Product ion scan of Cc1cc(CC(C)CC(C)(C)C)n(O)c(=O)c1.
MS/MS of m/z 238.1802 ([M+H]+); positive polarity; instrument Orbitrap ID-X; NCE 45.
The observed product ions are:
<peaks>
41.038  7
53.038  61
55.054  16
57.070  83
67.054  6
69.069  8
94.065  56
95.049  8
97.101  5
108.080  4
111.067  4
122.060  13
122.096  4
123.067  100
124.075  6
139.062  42
140.070  72
150.091  15
164.107  18
238.180  56
</peaks>
